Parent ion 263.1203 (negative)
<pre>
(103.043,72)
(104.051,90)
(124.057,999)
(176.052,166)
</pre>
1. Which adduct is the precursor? [M-H]-
2. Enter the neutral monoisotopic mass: 264.1274
3. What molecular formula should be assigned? C14H17FN2O2
4. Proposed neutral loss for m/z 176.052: C4H9NO
5. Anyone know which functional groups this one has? amide, lactam, benzene ring, aryl fluoride
6. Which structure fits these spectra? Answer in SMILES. Cc1cc(NC(=O)C2CCN(C)C(=O)C2)ccc1F
7. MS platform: Bruker timsTOF Pro 2
8. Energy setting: 60 eV
9. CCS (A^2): 165.7
